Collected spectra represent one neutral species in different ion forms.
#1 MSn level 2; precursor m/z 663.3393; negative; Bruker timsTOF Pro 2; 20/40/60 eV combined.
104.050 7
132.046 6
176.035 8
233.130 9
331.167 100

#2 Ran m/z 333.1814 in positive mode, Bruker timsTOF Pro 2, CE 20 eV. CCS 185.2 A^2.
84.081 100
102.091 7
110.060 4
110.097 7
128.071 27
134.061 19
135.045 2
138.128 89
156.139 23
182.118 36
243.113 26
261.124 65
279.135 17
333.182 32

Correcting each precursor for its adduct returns 332.1733 from 663.3393 as [2M-H]-; 332.1741 from 333.1814 as [M+H]+.
formula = C18H24N2O4
fragments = from the [2M-H]- precursor, 331.167 C18H23N2O4-, 233.130 C13H17N2O2-, 176.035 C9H6NO3-, 132.046 C8H6NO-, 104.050 C7H6N-
smiles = O=C(O)c1cccc(CNC(=O)N2CCC(OC3CCC3)CC2)c1
